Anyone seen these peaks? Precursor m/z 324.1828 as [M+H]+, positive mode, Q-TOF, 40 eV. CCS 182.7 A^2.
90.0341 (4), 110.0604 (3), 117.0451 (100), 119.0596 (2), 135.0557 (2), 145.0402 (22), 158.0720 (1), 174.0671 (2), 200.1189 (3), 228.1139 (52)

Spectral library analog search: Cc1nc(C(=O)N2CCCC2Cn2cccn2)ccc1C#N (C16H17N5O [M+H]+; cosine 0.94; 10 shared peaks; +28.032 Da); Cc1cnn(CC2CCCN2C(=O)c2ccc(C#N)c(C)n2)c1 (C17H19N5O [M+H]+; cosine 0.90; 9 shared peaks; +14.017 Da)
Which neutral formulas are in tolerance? C15H22FN5O2 (-0.7 ppm), C18H21N5O (+2.8 ppm), C10H22F5N5O (+3.3 ppm), C12H23F2N5O3 (-4.2 ppm); 21 CHNOPSFCl formulas within 10 ppm
Determine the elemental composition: C18H21N5O
Any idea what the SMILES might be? Cc1cc(C)n(CC2CCCN2C(=O)c2ccc(C#N)c(C)n2)n1
